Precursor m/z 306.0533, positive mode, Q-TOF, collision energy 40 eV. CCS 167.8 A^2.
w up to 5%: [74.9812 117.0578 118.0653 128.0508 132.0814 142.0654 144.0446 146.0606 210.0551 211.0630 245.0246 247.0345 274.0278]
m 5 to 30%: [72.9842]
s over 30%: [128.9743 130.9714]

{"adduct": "[M+H]+", "candidate_formulas": "C10H9F2N3O6 (+0.3 ppm), C8H18Cl2N3O3P (-0.9 ppm), C15H12ClNO4 (+1.8 ppm), C16H13ClFNS (+6.2 ppm), C11H16NO5PS (-8.7 ppm); 65 CHNOPSFCl formulas within 10 ppm", "formula": "C15H12ClNO4", "smiles": "COC(=O)c1ccc2c(c1)CCN2C(=O)c1ccc(Cl)o1"}
